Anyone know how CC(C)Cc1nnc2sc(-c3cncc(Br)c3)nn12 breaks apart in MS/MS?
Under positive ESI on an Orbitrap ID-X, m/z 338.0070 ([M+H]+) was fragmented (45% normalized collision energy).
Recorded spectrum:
strong (>30%): 199.9162 338.0065 [C12H13BrN5S+] 84.0806 196.9582
medium (5-30%): 217.0416 [C9H7N5S+] 57.0698 [C4H9+] 294.9524 [C9H6BrN5S+] 182.9552 173.9548
weak (<5%): 155.9441 [C5H3BrN+] 195.9505 176.0153 141.0480
